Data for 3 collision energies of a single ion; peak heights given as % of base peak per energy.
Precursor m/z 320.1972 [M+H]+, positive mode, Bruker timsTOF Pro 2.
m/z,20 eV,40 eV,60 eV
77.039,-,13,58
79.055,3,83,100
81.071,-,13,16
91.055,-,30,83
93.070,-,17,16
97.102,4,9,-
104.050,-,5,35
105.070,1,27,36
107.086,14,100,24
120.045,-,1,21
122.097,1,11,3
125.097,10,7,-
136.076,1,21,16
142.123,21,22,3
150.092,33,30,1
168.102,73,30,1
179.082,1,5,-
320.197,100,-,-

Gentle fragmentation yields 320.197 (C17H26N3O3+) as the main ion, while stronger fragmentation makes 79.055 (C6H7+) the main ion.
Base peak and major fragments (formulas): 168.102 C9H14NO2+; 150.092 C9H12NO+; 142.123 C8H16NO+; 136.076 C8H10NO+; 125.097 C8H13O+; 122.097 C8H12N+; 120.045 C7H6NO+; 107.086 C8H11+. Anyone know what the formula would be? C17H25N3O3. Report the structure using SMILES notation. COc1ncccc1CCNC(=O)N1CC2CCC1C(CO)C2. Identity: 6-(hydroxymethyl)-N-[2-(2-methoxypyridin-3-yl)ethyl]-2-azabicyclo[2.2.2]octane-2-carboxamide.
